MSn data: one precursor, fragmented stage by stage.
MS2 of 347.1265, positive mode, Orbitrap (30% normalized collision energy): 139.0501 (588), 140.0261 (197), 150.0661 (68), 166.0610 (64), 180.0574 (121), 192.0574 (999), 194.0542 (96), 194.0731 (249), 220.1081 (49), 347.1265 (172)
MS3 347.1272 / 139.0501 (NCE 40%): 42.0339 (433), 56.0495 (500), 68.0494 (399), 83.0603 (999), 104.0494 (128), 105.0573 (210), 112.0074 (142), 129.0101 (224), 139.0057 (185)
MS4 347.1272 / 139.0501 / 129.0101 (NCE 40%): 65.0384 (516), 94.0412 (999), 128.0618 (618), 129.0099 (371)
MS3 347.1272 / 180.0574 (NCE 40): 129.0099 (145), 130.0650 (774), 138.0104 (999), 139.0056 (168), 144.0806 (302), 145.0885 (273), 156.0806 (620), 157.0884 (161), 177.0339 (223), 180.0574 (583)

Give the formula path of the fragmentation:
C17H20ClN4O2+, minus C11H13ClN2 gives C6H7N2O2+
C17H20ClN4O2+, minus C7H9N3O2 gives C10H11ClN+
adduct	[M+H]+
formula	C17H19ClN4O2
smiles	COc1nccc(C(=O)NCC2CCN(c3ccc(Cl)cc3)C2)n1
